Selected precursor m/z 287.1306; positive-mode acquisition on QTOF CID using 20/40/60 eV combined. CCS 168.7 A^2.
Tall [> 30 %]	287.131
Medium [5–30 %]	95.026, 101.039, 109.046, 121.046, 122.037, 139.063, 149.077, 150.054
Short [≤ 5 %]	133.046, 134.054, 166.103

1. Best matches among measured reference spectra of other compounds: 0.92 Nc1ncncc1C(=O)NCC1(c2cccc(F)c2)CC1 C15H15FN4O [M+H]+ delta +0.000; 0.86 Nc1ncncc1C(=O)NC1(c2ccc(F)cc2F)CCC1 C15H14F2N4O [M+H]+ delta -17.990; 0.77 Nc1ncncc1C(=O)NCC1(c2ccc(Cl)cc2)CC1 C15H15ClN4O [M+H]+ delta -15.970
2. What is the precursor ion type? [M+H]+
3. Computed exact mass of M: 286.1230
4. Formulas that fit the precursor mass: C15H15FN4O (+1.2 ppm), C14H22O4S (-1.9 ppm), C8H12F2N10 (+6.6 ppm), C8H20FN4O4P (+9.4 ppm); 31 CHNOPSFCl formulas within 10 ppm
5. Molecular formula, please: C15H15FN4O
6. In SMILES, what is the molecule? Nc1ncncc1C(=O)NCC1(c2ccc(F)cc2)CC1
